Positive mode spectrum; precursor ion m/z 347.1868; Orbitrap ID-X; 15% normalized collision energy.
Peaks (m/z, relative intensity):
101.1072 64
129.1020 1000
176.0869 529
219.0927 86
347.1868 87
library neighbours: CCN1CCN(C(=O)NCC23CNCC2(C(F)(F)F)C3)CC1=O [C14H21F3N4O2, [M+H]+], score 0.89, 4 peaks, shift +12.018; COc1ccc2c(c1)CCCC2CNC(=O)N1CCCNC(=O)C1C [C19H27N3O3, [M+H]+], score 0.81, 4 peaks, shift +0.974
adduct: [M+H]+
candidate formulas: C13H24ClFN8 (-0.4 ppm), C15H29F3O3S (+1.7 ppm), C13H26N6O3S (+2.4 ppm), C18H23FN4O2 (-2.8 ppm), C11H23FN10S (-4.8 ppm); 25 CHNOPSFCl formulas within 5 ppm
formula: C18H23FN4O2
fragments: 219.0927 C12H12FN2O+, 176.0869 C11H11FN+, 129.1020 C6H13N2O+, 101.1072 C5H13N2+
groups: lactam, urea, benzene ring, indole, piperazine, aryl fluoride
smiles: CC1CN(C(=O)NCCc2cn(C)c3cc(F)ccc23)CC(=O)N1C
